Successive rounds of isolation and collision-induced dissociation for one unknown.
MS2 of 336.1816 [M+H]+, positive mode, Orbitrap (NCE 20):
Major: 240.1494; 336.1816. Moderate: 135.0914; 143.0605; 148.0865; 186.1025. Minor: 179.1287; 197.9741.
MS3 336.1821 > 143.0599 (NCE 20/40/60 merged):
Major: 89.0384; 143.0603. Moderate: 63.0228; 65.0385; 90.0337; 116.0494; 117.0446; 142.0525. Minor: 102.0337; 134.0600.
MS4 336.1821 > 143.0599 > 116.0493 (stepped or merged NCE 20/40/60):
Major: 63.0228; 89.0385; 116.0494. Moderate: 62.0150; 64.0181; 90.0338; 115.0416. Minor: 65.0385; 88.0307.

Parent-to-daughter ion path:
C19H22N5O+ -(C10H15N3O)-> C9H7N2+ -(CHN)-> C8H6N+
- Identify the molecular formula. C19H21N5O
- Propose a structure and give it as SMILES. c1cnc(OCC2CCCN(Cc3ccc4nccnc4c3)C2)cn1
